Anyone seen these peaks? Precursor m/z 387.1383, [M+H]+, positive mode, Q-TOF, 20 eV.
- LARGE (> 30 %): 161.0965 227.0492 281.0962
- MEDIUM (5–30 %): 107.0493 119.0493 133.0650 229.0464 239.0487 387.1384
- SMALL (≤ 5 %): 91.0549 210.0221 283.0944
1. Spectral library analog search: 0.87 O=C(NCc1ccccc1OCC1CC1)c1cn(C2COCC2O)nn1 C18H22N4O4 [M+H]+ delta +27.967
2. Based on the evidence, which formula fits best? C20H22N2O4S
3. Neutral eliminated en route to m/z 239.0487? C10H12O
4. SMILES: O=C1NCCc2ccc(S(=O)(=O)NCc3ccccc3OCC3CC3)cc21
5. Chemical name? N-{[2-(cyclopropylmethoxy)phenyl]methyl}-1-oxo-1,2,3,4-tetrahydroisoquinoline-7-sulfonamide
